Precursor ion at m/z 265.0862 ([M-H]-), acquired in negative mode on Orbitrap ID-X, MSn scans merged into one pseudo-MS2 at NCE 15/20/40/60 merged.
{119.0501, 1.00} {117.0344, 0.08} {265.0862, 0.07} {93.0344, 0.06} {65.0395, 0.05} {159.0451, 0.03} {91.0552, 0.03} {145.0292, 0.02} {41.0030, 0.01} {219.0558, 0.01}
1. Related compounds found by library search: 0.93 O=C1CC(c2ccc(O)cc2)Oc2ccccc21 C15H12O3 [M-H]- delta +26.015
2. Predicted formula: C17H14O3
3. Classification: Hydroxycinnamic acids and derivatives
4. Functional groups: ketone, phenol, benzene ring
5. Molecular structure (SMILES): O=C(C=Cc1ccccc1O)C=Cc1ccccc1O
6. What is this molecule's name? 2-HBA
